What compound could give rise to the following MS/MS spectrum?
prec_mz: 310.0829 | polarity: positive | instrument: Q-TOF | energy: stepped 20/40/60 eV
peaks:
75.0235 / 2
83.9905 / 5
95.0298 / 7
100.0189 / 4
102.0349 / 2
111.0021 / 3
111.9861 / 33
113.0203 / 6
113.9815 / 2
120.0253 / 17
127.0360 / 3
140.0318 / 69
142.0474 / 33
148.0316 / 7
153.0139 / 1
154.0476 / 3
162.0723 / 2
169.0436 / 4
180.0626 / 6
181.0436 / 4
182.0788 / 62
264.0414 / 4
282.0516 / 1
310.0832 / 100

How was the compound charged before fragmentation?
[M+H]+
Q: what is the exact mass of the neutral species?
309.0747
The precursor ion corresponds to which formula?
C14H14F2N3OS+
Label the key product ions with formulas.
182.0788 C10H10F2N+; 142.0474 C7H6F2N+; 140.0318 C7H4F2N+; 113.0203 C6H3F2+; 111.9861 C4H2NOS+
Which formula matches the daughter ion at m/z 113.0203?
C6H3F2+
Which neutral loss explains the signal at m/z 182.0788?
C4H4N2OS
Which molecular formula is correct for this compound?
C14H13F2N3OS
Ring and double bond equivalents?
9
Key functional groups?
amide; aniline nitrogen; benzene ring; pyrrolidine; thiazole; aryl fluoride
Translate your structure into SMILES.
O=C(NC1CCN(c2c(F)cccc2F)C1)c1cscn1
